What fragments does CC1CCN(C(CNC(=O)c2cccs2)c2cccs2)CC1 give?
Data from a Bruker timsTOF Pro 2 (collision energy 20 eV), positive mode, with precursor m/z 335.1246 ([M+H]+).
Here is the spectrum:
236.021 / 1000 | 110.990 / 271 | 100.112 / 254 | 335.125 / 135 | 238.017 / 95 | 152.017 / 57
CCS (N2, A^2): 177.3
